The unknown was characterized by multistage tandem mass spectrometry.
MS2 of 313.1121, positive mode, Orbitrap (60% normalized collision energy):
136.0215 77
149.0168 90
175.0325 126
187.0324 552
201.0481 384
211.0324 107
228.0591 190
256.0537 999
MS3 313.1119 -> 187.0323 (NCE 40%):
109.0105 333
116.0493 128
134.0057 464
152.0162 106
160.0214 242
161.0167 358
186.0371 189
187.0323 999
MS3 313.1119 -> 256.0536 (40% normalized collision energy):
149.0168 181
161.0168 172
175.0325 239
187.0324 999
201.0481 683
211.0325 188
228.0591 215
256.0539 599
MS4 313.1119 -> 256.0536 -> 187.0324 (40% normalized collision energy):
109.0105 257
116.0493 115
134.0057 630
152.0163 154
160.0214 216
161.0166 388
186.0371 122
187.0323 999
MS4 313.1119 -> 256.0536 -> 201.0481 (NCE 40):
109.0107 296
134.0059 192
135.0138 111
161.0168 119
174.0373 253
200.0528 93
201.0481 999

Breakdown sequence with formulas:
C16H17N4OS+ -(C3H7N)-> C13H10N3OS+ -(C2HNO)-> C11H9N2S+
{"adduct": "[M+H]+", "formula": "C16H16N4OS", "smiles": "CC(=NC1CC1)c1c(C)[nH]n(-c2nc3ccccc3s2)c1=O"}
